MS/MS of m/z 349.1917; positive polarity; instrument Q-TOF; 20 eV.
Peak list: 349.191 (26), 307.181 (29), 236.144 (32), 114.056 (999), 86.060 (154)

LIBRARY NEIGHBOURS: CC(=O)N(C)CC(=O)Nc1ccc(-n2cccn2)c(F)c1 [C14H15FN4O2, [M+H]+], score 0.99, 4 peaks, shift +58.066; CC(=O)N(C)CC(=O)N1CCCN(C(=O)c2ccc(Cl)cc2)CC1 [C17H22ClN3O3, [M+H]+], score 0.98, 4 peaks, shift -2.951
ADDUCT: [M+H]+
NEUTRAL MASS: 348.1838
FORMULA: C22H24N2O2
FRAGMENTS: 236.144 C17H18N+, 114.056 C5H8NO2+, 86.060 C4H8NO+
SMILES: CC(=O)N(C)CC(=O)NCC1CC2c3ccccc3C1c1ccccc12
